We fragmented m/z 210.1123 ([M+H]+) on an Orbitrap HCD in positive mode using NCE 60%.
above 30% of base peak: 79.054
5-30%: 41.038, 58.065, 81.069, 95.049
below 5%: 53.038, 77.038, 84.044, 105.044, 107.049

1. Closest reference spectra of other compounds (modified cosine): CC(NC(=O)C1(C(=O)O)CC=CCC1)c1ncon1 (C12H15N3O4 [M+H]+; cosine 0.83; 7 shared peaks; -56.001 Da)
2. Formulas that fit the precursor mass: C9H17F2NS (+0.2 ppm), C11H15NO3 (-0.8 ppm), C6H16ClN5O (+3.3 ppm); 4 CHNOPSFCl formulas within 5 ppm
3. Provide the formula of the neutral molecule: C11H15NO3
4. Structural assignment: O=C(O)C1CC=CCC1C(=O)NC1CC1
